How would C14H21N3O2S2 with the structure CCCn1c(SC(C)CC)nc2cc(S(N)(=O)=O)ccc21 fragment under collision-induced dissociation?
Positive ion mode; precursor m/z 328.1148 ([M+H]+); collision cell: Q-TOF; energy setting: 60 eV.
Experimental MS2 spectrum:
230.0064 27 C7H8N3O2S2+
150.0251 100
149.0176 19
134.0481 2
122.0064 2
118.0531 3
106.0529 2
105.0449 3
CCS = 179.6
